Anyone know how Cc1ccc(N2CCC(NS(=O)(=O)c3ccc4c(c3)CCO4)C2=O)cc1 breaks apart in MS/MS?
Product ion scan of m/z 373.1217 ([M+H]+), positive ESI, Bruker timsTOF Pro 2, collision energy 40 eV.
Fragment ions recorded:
- +++, > 30 %: 119.050 [C8H7O+],135.045,167.017 [C8H7O2S+],183.012 [C8H7O3S+]
- ++, 5–30 %: 91.055 [C7H7+],147.056
- +, ≤ 5 %: 120.082 [C8H10N+]
Collision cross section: 191.1
